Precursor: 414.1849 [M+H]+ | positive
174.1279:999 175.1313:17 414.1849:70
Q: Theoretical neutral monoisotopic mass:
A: 413.1773
Q: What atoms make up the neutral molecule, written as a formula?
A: C22H27N3O3S
Q: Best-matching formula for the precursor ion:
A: C22H28N3O3S+
Q: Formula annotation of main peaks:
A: 174.1279 C12H16N+
Q: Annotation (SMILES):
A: Cc1cc(C)c2c(c1)N(CC(=O)N1c3ccc(S(N)(=O)=O)cc3CC1C)CCC2
Q: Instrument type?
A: Orbitrap ID-X
Q: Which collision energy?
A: NCE 20%
